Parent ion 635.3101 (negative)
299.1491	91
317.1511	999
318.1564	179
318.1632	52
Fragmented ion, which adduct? [2M-H]-. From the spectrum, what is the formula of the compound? C17H22N2O4. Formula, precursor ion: C34H43N4O8-. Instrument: Bruker timsTOF Pro 2. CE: stepped 20/40/60 eV. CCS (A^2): 286.5.
